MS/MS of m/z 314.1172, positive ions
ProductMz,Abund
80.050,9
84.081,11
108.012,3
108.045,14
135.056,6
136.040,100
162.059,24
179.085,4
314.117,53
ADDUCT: [M+H]+
CANDIDATE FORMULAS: C13H19N3O4S (+0.9 ppm), C15H21Cl2N3 (-4.2 ppm), C14H20NO5P (+6.4 ppm), C17H11N7 (+7.4 ppm); 47 CHNOPSFCl formulas within 10 ppm
FORMULA: C13H19N3O4S
FRAGMENTS: 162.059 C6H12NO2S+; 136.040 C7H6NO2+; 108.045 C6H6NO+
GROUPS: amide; sulfonamide; pyridine; piperidine
SMILES: Cc1ccc(C(=O)NC2CCCN(S(C)(=O)=O)C2)c(=O)[nH]1
INSTRUMENT: Bruker timsTOF Pro 2
COLLISION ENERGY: stepped 20/40/60 eV
CCS: 167.7
